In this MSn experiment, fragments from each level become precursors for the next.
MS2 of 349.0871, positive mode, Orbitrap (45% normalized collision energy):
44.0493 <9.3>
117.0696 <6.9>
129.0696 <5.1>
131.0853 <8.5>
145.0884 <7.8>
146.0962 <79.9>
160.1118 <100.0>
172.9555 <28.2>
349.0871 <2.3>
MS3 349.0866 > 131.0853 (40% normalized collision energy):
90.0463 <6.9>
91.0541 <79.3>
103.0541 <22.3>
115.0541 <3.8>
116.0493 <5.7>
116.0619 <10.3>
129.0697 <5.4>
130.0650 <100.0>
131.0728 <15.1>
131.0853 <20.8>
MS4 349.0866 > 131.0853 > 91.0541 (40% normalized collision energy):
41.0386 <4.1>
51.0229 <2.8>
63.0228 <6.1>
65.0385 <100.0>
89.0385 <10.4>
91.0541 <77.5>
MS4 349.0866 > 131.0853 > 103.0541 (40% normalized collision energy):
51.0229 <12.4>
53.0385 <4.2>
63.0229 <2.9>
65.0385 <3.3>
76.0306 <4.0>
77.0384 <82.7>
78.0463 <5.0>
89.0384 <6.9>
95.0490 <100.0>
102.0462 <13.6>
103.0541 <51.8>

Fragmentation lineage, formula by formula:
C18H19Cl2N2O+ -(C8H8Cl2N2O)-> C10H11+ -(C3H4)-> C7H7+
C18H19Cl2N2O+ -(C8H8Cl2N2O)-> C10H11+ -(C2H4)-> C8H7+
Question: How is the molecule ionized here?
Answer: [M+H]+
Question: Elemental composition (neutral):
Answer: C18H18Cl2N2O
Question: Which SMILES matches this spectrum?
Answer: CN1CCc2ccccc2C1CNC(=O)c1ccc(Cl)c(Cl)c1
Question: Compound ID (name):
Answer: BPR1M97
